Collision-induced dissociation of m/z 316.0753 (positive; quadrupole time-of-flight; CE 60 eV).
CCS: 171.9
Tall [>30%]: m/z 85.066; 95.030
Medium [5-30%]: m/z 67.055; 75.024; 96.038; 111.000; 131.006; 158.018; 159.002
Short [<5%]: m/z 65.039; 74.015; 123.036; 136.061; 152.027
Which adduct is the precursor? [M+H]+. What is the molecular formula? C14H15ClFNO4. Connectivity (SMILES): O=C(NC(C(=O)O)c1ccc(Cl)c(F)c1)C1CCCCO1.
